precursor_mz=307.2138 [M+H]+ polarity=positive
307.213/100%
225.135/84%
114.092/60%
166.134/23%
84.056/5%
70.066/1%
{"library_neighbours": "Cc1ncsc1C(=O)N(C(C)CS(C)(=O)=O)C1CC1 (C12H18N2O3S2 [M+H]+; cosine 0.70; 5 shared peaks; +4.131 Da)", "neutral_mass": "306.2056", "formula": "C16H26N4O2", "fragments": "225.135 C10H17N4O2+; 166.134 C9H16N3+; 114.092 C6H12NO+; 84.056 C3H6N3+", "smiles": "O=C(CNCC1CCCO1)Nc1ccnn1C1CCCCC1", "instrument": "Bruker timsTOF Pro 2", "collision_energy": "20 eV"}
